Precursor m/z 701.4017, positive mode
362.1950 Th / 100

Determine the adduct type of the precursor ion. [2M+Na]+. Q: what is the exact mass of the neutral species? 339.2059. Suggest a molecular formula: C19H25N5O. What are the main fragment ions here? 362.1950 C19H25N5NaO+. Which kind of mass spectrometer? Bruker timsTOF Pro 2. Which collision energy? 20/40/60 eV combined. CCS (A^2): 248.8.
